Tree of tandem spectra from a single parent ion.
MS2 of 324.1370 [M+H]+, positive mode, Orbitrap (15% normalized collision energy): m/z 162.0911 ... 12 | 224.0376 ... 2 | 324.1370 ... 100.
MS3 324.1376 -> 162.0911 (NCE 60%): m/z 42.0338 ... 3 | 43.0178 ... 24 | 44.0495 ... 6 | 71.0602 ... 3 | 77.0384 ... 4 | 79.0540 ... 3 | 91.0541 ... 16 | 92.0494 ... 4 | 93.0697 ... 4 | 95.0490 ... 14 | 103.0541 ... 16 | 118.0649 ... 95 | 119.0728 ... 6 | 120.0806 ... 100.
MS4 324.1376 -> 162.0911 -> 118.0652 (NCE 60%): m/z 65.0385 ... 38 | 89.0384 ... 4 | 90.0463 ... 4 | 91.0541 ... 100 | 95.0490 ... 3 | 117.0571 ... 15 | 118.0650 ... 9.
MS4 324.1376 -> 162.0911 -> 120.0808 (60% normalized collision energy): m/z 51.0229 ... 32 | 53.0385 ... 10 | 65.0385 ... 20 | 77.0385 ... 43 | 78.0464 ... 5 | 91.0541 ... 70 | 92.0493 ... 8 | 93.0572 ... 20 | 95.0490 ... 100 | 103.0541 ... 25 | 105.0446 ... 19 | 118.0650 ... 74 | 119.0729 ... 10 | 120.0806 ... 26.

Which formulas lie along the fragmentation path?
C15H22N3O3S+ -(C5H10N2O2S)-> C10H12NO+ -(C2H4O)-> C8H8N+
C15H22N3O3S+ -(C5H10N2O2S)-> C10H12NO+ -(C2H2O)-> C8H10N+
FORMULA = C15H21N3O3S
SMILES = N1CCCN(S(=O)(=O)c2ccc3c(c2)CCN3C(C)=O)CC1
